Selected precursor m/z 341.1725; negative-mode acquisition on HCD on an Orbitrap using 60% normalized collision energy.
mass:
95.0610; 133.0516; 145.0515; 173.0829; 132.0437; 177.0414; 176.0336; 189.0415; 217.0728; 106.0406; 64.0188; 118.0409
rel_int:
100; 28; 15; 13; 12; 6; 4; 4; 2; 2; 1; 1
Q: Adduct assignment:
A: [M-H]-
Q: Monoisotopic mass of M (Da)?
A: 342.1804
Q: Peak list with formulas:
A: 189.0415 C8H5N4O2-; 177.0414 C7H5N4O2-; 176.0336 C7H4N4O2-; 173.0829 C9H9N4-; 145.0515 C7H5N4-; 133.0516 C6H5N4-; 132.0437 C6H4N4-; 95.0610 C5H7N2-
Q: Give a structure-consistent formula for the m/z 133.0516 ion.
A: C6H5N4-
Q: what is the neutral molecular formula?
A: C17H22N6O2
Q: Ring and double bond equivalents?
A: 10
Q: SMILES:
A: CCn1c(NCCCn2nc(C)cc2C)nc2cc(C(=O)O)cnc21
